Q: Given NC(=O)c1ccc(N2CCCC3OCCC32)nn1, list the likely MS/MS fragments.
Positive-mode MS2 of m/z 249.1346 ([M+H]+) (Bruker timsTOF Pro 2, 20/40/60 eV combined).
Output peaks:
above 30% of base peak:
231.125 / 249.135
5-30%:
111.080 / 151.062 / 172.088 / 203.093 / 219.125 / 221.104 / 232.109
below 5%:
69.034 / 77.039 / 79.030 / 82.065 / 91.054 / 160.088 / 191.094 / 204.101 / 215.093 / 216.100
CCS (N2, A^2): 155.2
